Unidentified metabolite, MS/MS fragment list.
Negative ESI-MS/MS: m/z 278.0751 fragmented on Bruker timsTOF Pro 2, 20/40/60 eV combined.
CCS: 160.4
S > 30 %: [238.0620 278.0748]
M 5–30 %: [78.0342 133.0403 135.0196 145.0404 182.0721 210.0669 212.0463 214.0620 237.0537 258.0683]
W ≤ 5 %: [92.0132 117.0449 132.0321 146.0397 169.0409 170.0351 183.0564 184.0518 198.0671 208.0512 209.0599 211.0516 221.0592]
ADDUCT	[M-H]-
FORMULA	C13H11F2N3O2
SMILES	O=C(Nc1cccc(OCC(F)F)n1)c1ccncc1
